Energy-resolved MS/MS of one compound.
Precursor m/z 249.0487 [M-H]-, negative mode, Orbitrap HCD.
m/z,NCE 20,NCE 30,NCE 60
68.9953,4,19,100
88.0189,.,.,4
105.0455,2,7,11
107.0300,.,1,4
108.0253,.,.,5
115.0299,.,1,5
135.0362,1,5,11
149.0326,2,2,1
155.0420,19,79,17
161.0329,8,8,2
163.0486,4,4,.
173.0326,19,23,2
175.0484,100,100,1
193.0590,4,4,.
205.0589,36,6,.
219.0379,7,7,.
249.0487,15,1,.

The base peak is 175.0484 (C7H6F3N2-) when the collision energy is low and 68.9953 (CF3-) when it is high.
Fragments: 205.0589 C8H8F3N2O-; 175.0484 C7H6F3N2-; 173.0326 C7H4F3N2-; 155.0420 C7H5F2N2-; 105.0455 C6H5N2-; 68.9953 CF3-
Formula: C9H9F3N2O3
Smiles: O=C(O)Cn1nc(C(F)(F)F)c2c1CCOC2
